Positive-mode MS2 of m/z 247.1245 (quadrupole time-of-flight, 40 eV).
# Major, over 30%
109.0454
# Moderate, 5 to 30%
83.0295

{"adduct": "[M+H]+", "neutral_mass": "246.1168", "formula": "C14H15FN2O", "precursor_ion": "C14H16FN2O+", "fragments": "109.0454 C7H6F+", "smiles": "N#CC1(C(=O)NCc2ccccc2F)CCCC1"}
